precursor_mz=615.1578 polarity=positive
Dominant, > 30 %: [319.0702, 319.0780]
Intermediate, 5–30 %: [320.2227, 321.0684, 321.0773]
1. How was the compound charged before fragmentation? [2M+Na]+
2. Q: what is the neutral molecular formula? C13H14ClFN4O
3. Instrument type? Bruker timsTOF Pro 2
4. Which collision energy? 20 eV
5. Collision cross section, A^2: 224.8
